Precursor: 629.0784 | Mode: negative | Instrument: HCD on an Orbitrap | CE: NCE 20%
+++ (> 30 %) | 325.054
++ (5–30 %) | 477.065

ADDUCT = [M-H]-
FORMULA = C28H22O17
CLASS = Depsides and depsidones
SMILES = O=C(O)C1=CC(O)C(O)C(OC(=O)c2cc(O)c(O)c(OC(=O)c3cc(O)c(O)c(OC(=O)c4cc(O)c(O)c(O)c4)c3)c2)C1
